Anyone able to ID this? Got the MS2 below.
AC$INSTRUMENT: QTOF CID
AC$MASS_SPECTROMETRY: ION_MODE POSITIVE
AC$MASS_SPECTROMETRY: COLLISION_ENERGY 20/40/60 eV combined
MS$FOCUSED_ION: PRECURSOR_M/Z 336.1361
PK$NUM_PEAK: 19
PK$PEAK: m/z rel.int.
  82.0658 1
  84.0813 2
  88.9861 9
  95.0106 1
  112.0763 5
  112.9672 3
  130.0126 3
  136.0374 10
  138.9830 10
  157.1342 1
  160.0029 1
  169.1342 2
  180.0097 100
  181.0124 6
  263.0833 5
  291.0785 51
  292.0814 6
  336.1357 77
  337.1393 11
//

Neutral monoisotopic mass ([M+H]+): 336.1361 - 1.0073 = 335.1288 Da
10 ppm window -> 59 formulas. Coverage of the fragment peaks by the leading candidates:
C16H18FN3O4 +2.1 ppm, 87%
C13H23Cl2N5O +2.6 ppm, 85%
C14H20F3N3OS +2.7 ppm, 93%
C12H17N9OS +3.4 ppm, 86%
Looks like C14H20F3N3OS is the answer: fragments fit, +2.7 ppm, RDBE 5.
Assigned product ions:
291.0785 C12H14F3N2OS+, loss of dimethylamine or ethylamine (C2H7N)
263.0833 C11H14F3N2S+, loss of C3H7NO
180.0097 C6H5F3NS+, loss of C8H16N2O
112.0763 C6H10NO+, loss of C8H11F3N2S
Fragment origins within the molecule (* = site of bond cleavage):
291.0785 *C(=O)C1CCN(Cc2sc(C)nc2C(F)(F)F)CC1
263.0833 *C1CCN(Cc2sc(C)nc2C(F)(F)F)CC1
180.0097 *Cc1sc(C)nc1C(F)(F)F
Record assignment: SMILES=CCNC(=O)C1CCN(Cc2sc(C)nc2C(F)(F)F)CC1; formula=C14H20F3N3OS
